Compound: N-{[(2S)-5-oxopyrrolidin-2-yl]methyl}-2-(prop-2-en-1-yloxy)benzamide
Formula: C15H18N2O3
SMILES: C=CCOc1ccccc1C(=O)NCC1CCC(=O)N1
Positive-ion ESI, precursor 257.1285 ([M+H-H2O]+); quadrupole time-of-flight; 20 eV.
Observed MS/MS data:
High [above 30% of base peak]: m/z 98.0602 [C5H8NO+] 216.0896 [C12H12N2O2+] 257.1289 [C15H17N2O2+]
Mid [5-30%]: m/z 70.0663 [C4H8N+] 161.0710 [C9H9N2O+]
